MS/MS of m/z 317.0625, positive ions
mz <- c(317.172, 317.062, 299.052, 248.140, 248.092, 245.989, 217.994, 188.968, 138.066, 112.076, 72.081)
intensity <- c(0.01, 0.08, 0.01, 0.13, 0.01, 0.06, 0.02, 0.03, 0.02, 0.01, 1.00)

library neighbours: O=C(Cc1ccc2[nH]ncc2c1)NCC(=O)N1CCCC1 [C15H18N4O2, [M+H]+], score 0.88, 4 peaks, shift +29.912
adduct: [M+H]+
formula: C12H16N2O4S2
precursor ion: C12H17N2O4S2+
fragments: 245.989 C8H8NO4S2+, 72.081 C4H10N+
smiles: c1(C(=O)NCC(=O)N2CCCC2)csc(S(C)(=O)=O)c1
instrument: Orbitrap ID-X
collision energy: NCE 15
